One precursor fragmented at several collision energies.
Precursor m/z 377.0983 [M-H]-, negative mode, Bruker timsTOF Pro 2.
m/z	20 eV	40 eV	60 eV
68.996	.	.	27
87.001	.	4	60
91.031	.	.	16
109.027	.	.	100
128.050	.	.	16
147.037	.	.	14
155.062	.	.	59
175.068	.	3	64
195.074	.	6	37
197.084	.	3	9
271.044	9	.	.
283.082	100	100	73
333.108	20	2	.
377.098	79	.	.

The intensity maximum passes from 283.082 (C12H10F3N4O-) at low energy to 109.027 (C4H4F3-) at high energy.
Q: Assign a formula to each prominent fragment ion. 333.108 C15H12F3N6-; 283.082 C12H10F3N4O-; 195.074 C10H9F2N2-; 175.068 C10H8FN2-; 128.050 C9H6N-; 109.027 C4H4F3-; 68.996 CF3-. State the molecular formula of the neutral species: C16H13F3N6O2. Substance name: 6-{5-[1-(pyridin-2-yl)-3-(trifluoromethyl)pyrrolidin-3-yl]-1,2,4-oxadiazol-3-yl}pyrimidin-4-ol. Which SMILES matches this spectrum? c1ccc(N2CCC(c3nc(-c4cc(O)ncn4)no3)(C(F)(F)F)C2)nc1.
